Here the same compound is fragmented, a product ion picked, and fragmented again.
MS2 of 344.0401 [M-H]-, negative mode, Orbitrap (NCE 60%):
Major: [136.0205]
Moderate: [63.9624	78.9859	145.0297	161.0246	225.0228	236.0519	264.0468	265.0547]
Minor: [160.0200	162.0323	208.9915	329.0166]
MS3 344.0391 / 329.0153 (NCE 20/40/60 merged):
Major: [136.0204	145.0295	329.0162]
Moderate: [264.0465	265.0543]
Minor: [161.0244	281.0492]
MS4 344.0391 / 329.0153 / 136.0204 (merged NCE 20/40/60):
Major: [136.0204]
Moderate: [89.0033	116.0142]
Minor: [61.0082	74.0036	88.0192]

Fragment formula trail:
C17H11FNO4S-, minus CH3 gives C16H8FNO4S-, minus C9H5O3S gives C7H3FNO-
Question: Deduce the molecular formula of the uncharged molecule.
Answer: C17H12FNO4S
Question: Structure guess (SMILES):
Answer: CS(=O)(=O)c1ccc(Oc2cc(F)cc(C#N)c2)c2c1C(=O)CC2
